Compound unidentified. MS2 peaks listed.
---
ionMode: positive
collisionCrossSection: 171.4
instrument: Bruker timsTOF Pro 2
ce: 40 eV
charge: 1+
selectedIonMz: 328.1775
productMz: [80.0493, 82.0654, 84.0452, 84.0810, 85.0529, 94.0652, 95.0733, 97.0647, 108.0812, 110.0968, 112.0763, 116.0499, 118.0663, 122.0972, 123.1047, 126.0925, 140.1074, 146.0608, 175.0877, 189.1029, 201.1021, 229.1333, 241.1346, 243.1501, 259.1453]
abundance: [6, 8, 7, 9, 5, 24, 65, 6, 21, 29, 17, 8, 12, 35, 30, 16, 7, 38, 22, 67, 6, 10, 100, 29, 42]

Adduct [M+H]+ -> M = 328.1775 - 1.0073 = 327.1702 Da
30 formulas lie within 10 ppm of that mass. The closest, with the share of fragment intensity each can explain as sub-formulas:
C9H23ClFN9O +1.3 ppm, 76%
C14H22FN5O3 -1.4 ppm, 97%
C17H21N5O2 +2.1 ppm, 100%
C12H22ClN9 +4.8 ppm, 89%
Consensus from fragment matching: C17H21N5O2 (+2.1 ppm error, RDBE 10).
Peak-by-peak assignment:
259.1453 C15H19N2O2+, loss of C2H3N3
241.1346 C15H17N2O+, loss of C2H5N3O
189.1029 C11H13N2O+, loss of C6H9N3O
146.0608 C9H8NO+, loss of C8H14N4O
95.0733 C6H9N+, loss of C11H13N4O2
Structural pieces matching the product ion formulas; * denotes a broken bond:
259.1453 *CC1(O)CCCN(CCOc2cccc(C#N)c2)C1
241.1346 *CC1(*)CCCN(CCOc2cccc(C#N)c2)C1
146.0608 *CCOc1cccc(C#N)c1
It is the C17H21N5O2 compound drawn as N#Cc1cccc(OCCN2CCCC(O)(Cn3ccnn3)C2)c1.
